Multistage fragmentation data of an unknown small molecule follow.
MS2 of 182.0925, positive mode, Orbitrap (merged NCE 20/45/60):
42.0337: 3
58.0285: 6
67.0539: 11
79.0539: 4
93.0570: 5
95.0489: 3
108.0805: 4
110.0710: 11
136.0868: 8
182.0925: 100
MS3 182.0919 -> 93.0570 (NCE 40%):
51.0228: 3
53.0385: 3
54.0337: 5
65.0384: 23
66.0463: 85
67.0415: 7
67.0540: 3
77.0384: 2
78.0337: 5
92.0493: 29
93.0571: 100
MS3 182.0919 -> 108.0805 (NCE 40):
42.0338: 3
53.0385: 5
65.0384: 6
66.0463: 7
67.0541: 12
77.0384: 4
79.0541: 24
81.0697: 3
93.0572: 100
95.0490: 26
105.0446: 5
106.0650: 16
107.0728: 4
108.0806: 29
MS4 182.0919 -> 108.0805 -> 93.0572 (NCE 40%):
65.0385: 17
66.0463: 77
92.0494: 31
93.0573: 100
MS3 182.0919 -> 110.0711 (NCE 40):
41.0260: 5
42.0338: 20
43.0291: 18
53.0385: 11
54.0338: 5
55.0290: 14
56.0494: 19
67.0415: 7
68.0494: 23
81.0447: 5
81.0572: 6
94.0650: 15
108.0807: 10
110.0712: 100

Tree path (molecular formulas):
C8H12N3O2+ -(C3H4O2)-> C5H8N3+
Adduct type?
[M+H]+
Q: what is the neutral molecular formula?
C8H11N3O2
Candidate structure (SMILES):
Cn1nnc2c1CC(C(=O)O)CC2
